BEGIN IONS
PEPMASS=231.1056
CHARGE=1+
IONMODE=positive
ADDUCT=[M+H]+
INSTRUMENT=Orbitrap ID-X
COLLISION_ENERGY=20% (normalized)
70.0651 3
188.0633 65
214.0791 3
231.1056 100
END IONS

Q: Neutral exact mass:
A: 230.0979
Q: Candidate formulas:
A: C11H16ClFN2 (-1.2 ppm), C9H12F2N4O (+1.8 ppm), C11H18O3S (+2.9 ppm), C6H13F3N4O2 (-3.2 ppm)
Q: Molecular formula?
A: C9H12F2N4O
Q: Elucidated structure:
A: O=c1cc(C(F)F)[nH]c(N2CCNCC2)n1
